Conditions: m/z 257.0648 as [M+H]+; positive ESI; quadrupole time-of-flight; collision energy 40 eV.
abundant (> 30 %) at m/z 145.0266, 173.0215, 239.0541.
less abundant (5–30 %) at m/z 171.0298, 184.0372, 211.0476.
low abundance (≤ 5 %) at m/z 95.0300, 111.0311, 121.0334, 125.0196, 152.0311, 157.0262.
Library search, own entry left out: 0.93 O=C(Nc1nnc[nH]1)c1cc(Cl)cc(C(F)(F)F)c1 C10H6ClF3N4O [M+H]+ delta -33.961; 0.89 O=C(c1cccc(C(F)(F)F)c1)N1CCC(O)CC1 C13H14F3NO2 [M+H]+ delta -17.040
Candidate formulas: C10H7F3N4O (+1.3 ppm), C7H17ClN4S2 (-3.1 ppm), C11H16Cl2F2 (-8.5 ppm), C7H16N2O4S2 (+9.3 ppm); 26 CHNOPSFCl formulas within 10 ppm
Which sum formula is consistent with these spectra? C10H7F3N4O
What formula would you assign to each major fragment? 239.0541 C10H6F3N4+, 173.0215 C8H4F3O+, 145.0266 C7H4F3+
Structure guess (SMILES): O=C(Nc1nnc[nH]1)c1cccc(C(F)(F)F)c1
